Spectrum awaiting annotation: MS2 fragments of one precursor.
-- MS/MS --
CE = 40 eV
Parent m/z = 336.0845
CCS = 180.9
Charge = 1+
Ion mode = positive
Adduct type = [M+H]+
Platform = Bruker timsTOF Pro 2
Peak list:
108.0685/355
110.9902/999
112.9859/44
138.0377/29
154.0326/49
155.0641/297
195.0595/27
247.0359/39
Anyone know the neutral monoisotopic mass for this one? 335.0762. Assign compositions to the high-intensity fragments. 155.0641 C7H11N2S+; 110.9902 C5H3OS+; 108.0685 C6H8N2+. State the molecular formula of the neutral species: C15H17N3O2S2. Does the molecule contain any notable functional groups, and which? amide; thioether; pyridine; thiophene. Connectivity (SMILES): CSCc1ccnc(NC(=O)C(C)NC(=O)c2cccs2)c1. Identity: N-{4-[(methylsulfanyl)methyl]pyridin-2-yl}-2-[(thiophen-2-yl)formamido]propanamide.
